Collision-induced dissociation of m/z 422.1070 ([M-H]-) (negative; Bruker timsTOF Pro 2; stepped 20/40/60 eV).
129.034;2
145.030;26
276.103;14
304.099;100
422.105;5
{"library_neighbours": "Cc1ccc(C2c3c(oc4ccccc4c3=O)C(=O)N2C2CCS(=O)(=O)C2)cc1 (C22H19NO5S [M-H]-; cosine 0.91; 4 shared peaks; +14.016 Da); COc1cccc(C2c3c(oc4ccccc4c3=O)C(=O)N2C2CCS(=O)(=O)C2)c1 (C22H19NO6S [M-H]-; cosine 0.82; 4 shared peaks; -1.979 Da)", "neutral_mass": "423.1140", "formula": "C23H21NO5S", "smiles": "O=S1(=O)CCC(N2C(=O)c3oc4ccccc4c(=O)c3C2c2ccc(CC)cc2)C1"}
